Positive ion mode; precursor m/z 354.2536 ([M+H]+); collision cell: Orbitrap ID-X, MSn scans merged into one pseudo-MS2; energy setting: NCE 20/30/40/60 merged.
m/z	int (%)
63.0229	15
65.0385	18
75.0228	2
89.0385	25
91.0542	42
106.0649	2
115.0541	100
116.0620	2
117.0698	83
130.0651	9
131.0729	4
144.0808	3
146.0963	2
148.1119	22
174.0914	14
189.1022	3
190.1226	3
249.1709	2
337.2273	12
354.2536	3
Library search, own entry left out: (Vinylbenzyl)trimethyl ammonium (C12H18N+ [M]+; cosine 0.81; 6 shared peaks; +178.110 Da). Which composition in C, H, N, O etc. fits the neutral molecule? C22H31N3O. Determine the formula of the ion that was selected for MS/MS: C22H32N3O+. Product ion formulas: 337.2273 C22H29N2O+; 174.0914 C11H12NO+; 148.1119 C10H14N+; 130.0651 C9H8N+; 117.0698 C9H9+; 115.0541 C9H7+; 91.0542 C7H7+; 89.0385 C7H5+. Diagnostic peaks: 91.0542 = benzyl/tropylium. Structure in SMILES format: CN(C(=O)NCC1(N)C2CC3CC(C2)CC1C3)C1Cc2ccccc2C1. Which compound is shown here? 1-[(2-aminoadamantan-2-yl)methyl]-3-(2,3-dihydro-1H-inden-2-yl)-3-methylurea.
